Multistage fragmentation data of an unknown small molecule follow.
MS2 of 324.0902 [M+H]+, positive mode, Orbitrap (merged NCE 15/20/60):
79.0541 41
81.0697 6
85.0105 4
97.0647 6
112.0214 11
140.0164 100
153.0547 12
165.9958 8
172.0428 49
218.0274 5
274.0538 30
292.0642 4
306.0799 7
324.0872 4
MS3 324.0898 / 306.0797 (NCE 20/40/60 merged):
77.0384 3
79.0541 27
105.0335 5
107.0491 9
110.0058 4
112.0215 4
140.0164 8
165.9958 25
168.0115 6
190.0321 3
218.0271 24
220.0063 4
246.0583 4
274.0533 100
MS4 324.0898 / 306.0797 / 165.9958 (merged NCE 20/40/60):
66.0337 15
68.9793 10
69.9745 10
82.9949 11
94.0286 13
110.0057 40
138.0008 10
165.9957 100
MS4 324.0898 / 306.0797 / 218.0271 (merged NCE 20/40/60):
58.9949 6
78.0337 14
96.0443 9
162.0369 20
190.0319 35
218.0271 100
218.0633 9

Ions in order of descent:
C15H18NO5S+, minus H2O gives C15H16NO4S+, minus C8H12O2 gives C7H4NO2S+
C15H18NO5S+, minus H2O gives C15H16NO4S+, minus C4H8O2 gives C11H8NO2S+
{"formula": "C15H17NO5S", "smiles": "COC(=O)c1cc(C)sc1NC(=O)C1CC=CCC1C(=O)O"}
